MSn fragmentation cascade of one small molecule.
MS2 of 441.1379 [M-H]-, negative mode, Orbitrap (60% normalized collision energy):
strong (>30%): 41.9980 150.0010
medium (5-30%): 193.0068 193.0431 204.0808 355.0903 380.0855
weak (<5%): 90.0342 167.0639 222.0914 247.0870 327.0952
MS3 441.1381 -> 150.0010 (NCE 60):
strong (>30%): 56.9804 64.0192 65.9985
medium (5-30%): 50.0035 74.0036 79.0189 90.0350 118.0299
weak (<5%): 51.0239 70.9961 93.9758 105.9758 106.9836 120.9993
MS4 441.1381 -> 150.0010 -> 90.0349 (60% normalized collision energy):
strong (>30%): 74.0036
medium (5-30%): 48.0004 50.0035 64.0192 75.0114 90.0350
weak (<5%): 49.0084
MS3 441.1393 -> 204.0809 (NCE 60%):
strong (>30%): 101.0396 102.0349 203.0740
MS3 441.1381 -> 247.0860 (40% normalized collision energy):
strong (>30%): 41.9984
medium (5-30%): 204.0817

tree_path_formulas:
C25H21N4O2S- -(C18H17N3O)-> C7H4NOS- -(COS)-> C6H4N-
C25H21N4O2S- -(C9H10N2OS)-> C16H11N2O-
formula	C25H22N4O2S
smiles	CN1CCc2c(sc(NC(=O)c3cc(-c4ccccc4)nc4ccccc34)c2C(N)=O)C1
